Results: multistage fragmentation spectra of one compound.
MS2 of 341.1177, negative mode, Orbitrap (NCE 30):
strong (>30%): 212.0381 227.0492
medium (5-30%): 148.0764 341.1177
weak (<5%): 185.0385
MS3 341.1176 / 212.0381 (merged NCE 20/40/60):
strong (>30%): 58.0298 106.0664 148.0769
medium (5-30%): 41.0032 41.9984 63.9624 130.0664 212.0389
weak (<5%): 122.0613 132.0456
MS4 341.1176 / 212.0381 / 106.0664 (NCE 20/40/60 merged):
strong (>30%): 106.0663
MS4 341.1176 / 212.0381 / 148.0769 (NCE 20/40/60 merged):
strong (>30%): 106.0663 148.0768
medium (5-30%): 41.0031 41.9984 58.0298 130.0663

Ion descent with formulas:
C15H21N2O5S-, minus C6H11NO2 gives C9H10NO3S-, minus C2H2O3S gives C7H8N-
C15H21N2O5S-, minus C6H11NO2 gives C9H10NO3S-, minus O2S gives C9H10NO-
adduct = [M-H]-
formula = C15H22N2O5S
smiles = CC(=O)Nc1cc(S(=O)(=O)NC(CC(C)C)C(=O)O)ccc1C
